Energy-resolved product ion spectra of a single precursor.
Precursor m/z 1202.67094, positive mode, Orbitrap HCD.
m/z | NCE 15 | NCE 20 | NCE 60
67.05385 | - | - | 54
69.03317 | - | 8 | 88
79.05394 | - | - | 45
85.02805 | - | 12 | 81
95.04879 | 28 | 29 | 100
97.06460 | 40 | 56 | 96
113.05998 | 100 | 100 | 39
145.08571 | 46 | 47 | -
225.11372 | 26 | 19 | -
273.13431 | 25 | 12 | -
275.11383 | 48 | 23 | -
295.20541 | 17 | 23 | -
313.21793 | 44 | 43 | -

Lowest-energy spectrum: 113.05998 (C6H9O2+) on top. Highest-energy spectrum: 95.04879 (C6H7O+) on top.
- What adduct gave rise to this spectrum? [M+NH4]+
- Annotate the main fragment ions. 313.21793 C21H29O2+; 275.11383 C12H19O7+; 273.13431 C13H21O6+; 113.05998 C6H9O2+; 97.06460 C6H9O+; 95.04879 C6H7O+; 85.02805 C4H5O2+; 79.05394 C6H7+
- MolecularFormula: C60H96O23
- Identify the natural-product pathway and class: Terpenoids; Steroids; Pregnane steroids
- Identify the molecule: Hoodigoside G
- Translate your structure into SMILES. CC=C(C)C(=O)OC1CC2C(CC=C3CC(OC4CC(OC)C(OC5CC(OC)C(OC6OC(C)C(OC7CC(OC)C(OC8OC(CO)C(O)C(O)C8O)C(C)O7)C(OC)C6O)C(C)O5)C(C)O4)CCC32C)C2(O)CCC(C(C)=O)C12C
